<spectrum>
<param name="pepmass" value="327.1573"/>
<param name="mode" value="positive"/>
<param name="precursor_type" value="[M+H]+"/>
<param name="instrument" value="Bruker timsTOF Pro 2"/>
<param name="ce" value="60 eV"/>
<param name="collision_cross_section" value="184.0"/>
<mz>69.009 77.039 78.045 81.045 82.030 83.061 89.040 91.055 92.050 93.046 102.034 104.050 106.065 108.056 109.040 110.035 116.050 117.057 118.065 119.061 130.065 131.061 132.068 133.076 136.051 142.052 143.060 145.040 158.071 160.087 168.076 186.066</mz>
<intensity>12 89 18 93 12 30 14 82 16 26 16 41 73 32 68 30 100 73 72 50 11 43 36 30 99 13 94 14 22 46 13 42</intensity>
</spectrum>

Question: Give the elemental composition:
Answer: C16H18N6O2
Question: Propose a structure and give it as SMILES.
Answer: COCCn1cc(NC(=O)Nc2ccn(-c3ccccc3)n2)cn1
